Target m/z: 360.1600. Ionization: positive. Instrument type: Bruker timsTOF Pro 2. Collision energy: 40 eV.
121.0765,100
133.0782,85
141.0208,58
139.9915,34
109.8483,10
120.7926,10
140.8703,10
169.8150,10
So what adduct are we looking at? [M+H]+
Which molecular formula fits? C18H22ClN5O
Neutral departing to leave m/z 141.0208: C12H17N3O
Structure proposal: N1(C2CC2)C(=O)CCC(CNc2ncccc2Cl)C1c1cnn(C)c1
Compound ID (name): (5R,6S)-5-{[(3-chloropyridin-2-yl)amino]methyl}-1-cyclopropyl-6-(1-methyl-1H-pyrazol-4-yl)piperidin-2-one
